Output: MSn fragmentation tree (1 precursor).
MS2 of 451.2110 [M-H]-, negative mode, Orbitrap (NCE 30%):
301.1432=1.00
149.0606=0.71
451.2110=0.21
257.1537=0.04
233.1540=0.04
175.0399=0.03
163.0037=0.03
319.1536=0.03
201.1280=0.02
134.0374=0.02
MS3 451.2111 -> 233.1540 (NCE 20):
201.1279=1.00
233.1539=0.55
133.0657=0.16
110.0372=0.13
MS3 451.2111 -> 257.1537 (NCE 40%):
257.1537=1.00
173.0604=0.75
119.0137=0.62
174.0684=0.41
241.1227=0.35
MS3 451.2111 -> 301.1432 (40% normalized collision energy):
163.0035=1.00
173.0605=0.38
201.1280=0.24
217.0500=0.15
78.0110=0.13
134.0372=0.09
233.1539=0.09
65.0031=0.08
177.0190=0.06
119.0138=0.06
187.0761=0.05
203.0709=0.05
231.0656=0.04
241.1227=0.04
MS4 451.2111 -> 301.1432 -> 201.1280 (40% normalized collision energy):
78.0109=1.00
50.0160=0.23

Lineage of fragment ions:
C27H31O6- -(C12H10O4)-> C15H21O2-
C27H31O6- -(C10H10O4)-> C17H21O2-
C27H31O6- -(C9H10O2)-> C18H21O4- -(C4H4O3)-> C14H17O-
1. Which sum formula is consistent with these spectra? C27H32O6
2. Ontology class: Phenylpropanoids and polyketides > Flavonoids > Flavans
3. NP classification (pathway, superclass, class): Shikimates and Phenylpropanoids > Flavonoids
4. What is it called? (2S)-2'-methoxykurarinone
5. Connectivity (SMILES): C=C(C)C(CC=C(C)C)Cc1c(O)cc(OC)c2c1OC(c1ccc(O)cc1OC)CC2=O
